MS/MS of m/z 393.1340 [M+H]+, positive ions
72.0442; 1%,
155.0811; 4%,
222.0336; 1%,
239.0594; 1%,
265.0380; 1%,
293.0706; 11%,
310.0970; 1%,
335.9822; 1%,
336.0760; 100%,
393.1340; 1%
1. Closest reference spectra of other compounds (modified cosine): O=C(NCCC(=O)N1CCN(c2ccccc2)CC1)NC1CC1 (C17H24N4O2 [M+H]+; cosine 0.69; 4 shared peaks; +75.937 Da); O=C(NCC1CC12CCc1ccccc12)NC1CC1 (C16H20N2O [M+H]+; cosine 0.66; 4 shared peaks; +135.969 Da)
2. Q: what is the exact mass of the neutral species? 392.1267
3. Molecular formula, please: C16H20N6O4S
4. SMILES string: CC(Sc1nnc(-c2ccco2)n1CCC(N)=O)C(=O)NC(=O)NC1CC1
5. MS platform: Orbitrap ID-X
6. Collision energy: 15% (normalized)
